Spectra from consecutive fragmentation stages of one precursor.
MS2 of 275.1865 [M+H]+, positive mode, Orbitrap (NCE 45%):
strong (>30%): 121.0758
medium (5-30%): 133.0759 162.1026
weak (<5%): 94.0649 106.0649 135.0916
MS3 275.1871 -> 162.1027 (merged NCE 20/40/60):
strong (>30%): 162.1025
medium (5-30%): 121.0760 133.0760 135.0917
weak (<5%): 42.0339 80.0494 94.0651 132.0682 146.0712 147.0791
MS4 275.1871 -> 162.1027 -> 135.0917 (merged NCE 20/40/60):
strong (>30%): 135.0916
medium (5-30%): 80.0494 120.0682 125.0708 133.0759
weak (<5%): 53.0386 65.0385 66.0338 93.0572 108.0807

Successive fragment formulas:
C15H23N4O+ -(C6H11NO)-> C9H12N3+ -(CHN)-> C8H11N2+
Question: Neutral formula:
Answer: C15H22N4O
Question: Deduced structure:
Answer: Nc1ccnc2c1CN(CC(=O)NCC1CCC1)CC2
Question: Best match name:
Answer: 2-(4-amino-5,6,7,8-tetrahydro-1,6-naphthyridin-6-yl)-N-(cyclobutylmethyl)acetamide
